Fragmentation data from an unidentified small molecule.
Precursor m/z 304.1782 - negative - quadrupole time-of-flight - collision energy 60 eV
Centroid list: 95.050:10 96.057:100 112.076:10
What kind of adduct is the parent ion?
[M-H]-
Computed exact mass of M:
305.1852
Give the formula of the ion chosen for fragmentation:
C15H22N5O2-
Propose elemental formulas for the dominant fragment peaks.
112.076 C6H10NO-; 96.057 C4H6N3-; 95.050 C6H7O-
Q: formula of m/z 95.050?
C6H7O-
Product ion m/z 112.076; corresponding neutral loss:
C9H12N4O
Which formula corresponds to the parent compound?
C15H23N5O2
What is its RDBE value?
7
What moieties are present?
amide
2D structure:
Cc1n[nH]c(CC(=O)NC2CC(NC(=O)C3CCCC3)C2)n1
